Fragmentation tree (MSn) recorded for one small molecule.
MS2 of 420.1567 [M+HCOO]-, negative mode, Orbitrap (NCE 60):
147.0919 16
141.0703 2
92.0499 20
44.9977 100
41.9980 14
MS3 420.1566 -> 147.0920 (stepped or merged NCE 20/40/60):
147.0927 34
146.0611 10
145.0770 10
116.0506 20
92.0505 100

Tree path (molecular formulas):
C23H22N3O5- -(C14H11NO5)-> C9H11N2-
Give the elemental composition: C22H21N3O3. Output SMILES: c1cccc2c(CNC(=O)NCC3CN(c4ccccc4)C(=O)O3)cccc12.
